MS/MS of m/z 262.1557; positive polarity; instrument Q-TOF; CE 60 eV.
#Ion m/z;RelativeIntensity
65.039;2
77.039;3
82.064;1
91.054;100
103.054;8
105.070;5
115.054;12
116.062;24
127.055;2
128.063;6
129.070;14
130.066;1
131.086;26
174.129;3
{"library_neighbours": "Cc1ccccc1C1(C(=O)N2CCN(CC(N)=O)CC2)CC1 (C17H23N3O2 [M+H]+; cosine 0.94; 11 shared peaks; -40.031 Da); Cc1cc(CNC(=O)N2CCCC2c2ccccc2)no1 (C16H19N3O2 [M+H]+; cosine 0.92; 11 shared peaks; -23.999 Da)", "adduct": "[M+H]+", "candidate_formulas": "C11H20FN3O3 (-1.7 ppm), C14H19N3O2 (+2.7 ppm), C9H20ClN7 (+5.9 ppm), C7H16FN9O (+8.6 ppm); 8 CHNOPSFCl formulas within 10 ppm", "formula": "C14H19N3O2", "fragments": "131.086 C10H11+, 129.070 C10H9+, 116.062 C9H8+, 115.054 C9H7+, 91.054 C7H7+", "smiles": "CC(C(=O)NC(N)=O)N1CCC(c2ccccc2)C1", "name": "[2-(3-phenylpyrrolidin-1-yl)propanoyl]urea"}
